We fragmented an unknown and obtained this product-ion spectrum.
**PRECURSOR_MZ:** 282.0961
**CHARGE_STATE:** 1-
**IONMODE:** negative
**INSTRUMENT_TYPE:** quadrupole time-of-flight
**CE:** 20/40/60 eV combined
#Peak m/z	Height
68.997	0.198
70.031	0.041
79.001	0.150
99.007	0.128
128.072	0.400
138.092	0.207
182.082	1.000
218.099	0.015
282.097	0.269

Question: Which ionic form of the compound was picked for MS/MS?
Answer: [M-H]-
Question: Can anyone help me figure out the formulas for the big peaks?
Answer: 182.082 C9H12NO3-; 138.092 C8H12NO-; 128.072 C6H10NO2-
Question: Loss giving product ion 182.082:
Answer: C2H3F3O
Question: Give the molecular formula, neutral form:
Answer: C11H16F3NO4
Question: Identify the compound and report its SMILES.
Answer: CC1(C(=O)O)CCN(C(=O)CCOCC(F)(F)F)C1
Question: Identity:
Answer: 3-methyl-1-[3-(2,2,2-trifluoroethoxy)propanoyl]pyrrolidine-3-carboxylic acid
